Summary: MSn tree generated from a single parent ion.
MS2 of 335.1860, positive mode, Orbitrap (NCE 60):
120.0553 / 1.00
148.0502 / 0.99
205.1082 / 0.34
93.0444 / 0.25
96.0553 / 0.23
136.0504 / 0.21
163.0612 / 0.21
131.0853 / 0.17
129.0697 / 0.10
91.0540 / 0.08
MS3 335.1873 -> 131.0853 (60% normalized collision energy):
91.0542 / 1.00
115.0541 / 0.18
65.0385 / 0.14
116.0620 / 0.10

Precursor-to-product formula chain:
C20H23N4O+ -(C10H12N4O)-> C10H11+
Adduct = [M+H]+
Formula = C20H22N4O
Name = N-propyl-N-(1,2,3,4-tetrahydronaphthalen-2-yl)-[1,2,4]triazolo[4,3-a]pyridine-6-carboxamide
Smiles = CCCN(C(=O)c1ccc2nncn2c1)C1CCc2ccccc2C1
